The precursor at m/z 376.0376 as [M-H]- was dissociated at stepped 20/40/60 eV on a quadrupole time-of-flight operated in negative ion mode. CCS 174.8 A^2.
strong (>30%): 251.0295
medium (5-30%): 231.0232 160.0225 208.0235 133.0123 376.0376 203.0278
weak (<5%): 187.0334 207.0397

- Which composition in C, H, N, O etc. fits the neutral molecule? C14H11F4N3O3S
- What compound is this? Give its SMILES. O=C(Cn1c(-c2ccccc2F)csc1=O)NC(=O)NCC(F)(F)F
